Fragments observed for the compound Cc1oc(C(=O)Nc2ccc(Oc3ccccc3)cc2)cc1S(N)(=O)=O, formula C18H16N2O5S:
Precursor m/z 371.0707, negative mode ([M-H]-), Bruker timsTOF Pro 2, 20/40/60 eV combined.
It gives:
mz,intensity,formula
371.0710,999,C18H15N2O5S-
290.0827,174,C18H12NO3-
262.0877,103,C17H12NO2-
185.0481,82,
160.0077,360,C5H6NO3S-
79.9818,714,H2NO2S-
77.9661,52,NO2S-
61.9712,110,NOS-
Collision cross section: 203.3
